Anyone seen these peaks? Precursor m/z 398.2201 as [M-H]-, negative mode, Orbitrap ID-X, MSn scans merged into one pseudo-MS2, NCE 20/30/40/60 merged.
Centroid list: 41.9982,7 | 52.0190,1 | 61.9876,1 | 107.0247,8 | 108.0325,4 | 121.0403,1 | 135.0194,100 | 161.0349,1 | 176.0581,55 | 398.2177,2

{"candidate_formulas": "C21H29N5O3 (+0.8 ppm), C18H30FN5O4 (-2.0 ppm), C20H34ClN3O3 (-3.7 ppm); 27 CHNOPSFCl formulas within 5 ppm", "formula": "C21H29N5O3", "name": "N-[6-({METHYL[3-(1,3,5-TRIMETHYL-1H-PYRAZOL-4-YL)PROPYL]CARBAMOYL}METHOXY)PYRIDIN-3-YL]CYCLOPROPANECARBOXAMIDE", "smiles": "Cc1nn(C)c(C)c1CCCN(C)C(=O)COc1ccc(NC(=O)C2CC2)cn1"}
